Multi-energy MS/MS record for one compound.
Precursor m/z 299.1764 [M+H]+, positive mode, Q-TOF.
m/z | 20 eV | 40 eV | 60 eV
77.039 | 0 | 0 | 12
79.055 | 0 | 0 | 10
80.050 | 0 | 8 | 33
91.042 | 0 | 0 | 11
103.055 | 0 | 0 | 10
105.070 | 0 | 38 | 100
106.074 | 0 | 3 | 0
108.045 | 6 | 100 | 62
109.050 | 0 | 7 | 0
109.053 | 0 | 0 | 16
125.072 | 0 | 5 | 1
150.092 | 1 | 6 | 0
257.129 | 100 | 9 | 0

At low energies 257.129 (C15H17N2O2+) dominates the spectrum; 105.070 (C8H9+) does so at high energies.
- What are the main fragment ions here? 257.129 C15H17N2O2+; 109.053 C6H7NO+; 108.045 C6H6NO+; 105.070 C8H9+; 91.042 C6H5N+; 80.050 C5H6N+; 79.055 C6H7+; 77.039 C6H5+
- What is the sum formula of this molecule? C18H22N2O2
- Propose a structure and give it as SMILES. Cc1ccc(CC(=O)NCc2ccc(OC(C)C)nc2)cc1
- Title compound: 2-(4-methylphenyl)-N-{[6-(propan-2-yloxy)pyridin-3-yl]methyl}acetamide
